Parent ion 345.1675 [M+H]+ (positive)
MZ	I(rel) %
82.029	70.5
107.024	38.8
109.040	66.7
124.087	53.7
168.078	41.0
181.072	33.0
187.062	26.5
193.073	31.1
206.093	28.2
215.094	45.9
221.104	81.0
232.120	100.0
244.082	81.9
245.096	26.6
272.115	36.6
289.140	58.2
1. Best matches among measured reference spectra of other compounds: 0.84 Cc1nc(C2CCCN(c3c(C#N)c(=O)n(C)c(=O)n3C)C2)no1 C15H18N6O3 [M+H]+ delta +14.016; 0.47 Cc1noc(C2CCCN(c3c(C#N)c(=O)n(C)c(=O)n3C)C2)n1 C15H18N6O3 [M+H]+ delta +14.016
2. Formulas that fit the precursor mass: C9H26ClN8O2P (-0.8 ppm), C24H24S (+1.0 ppm), C16H20N6O3 (+1.6 ppm), C21H22F2O2 (+4.2 ppm), C21H28S2 (-8.8 ppm); 58 CHNOPSFCl formulas within 10 ppm
3. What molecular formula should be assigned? C16H20N6O3
4. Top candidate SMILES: CCc1nc(C2CCCN(c3c(C#N)c(=O)n(C)c(=O)n3C)C2)no1
5. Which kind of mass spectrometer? Bruker timsTOF Pro 2
6. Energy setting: 40 eV
7. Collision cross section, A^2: 175.1
